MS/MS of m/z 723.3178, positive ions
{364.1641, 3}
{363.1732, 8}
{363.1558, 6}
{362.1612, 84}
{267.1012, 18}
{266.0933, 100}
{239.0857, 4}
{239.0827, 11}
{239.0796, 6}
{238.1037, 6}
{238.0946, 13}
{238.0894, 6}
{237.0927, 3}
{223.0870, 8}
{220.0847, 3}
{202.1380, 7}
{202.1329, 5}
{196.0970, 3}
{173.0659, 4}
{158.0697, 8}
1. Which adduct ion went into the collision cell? [2M+H]+
2. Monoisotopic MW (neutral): 361.1539
3. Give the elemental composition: C20H19N5O2
4. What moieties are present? amide, benzene ring, furan, imidazole, pyrazole
5. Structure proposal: Cc1ncn(Cc2cccc(NC(=O)c3cc(-c4ccco4)[nH]n3)c2)c1C
6. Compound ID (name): N-{3-[(4,5-dimethyl-1H-imidazol-1-yl)methyl]phenyl}-5-(furan-2-yl)-1H-pyrazole-3-carboxamide
7. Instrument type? Bruker timsTOF Pro 2
8. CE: 60 eV
9. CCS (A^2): 270.0
